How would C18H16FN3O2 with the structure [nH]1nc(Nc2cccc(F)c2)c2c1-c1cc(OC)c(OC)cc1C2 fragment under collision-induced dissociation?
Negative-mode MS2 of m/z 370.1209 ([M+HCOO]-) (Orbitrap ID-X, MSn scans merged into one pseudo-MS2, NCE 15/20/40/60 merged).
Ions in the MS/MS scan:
mass, Intensity
44.9977, 4.3
171.0322, 3.2
210.0718, 7.6
237.0586, 8.5
238.0666, 3.5
265.0533, 11.0
266.0723, 13.6
294.0672, 100.0
309.0906, 25.5
324.1138, 75.5
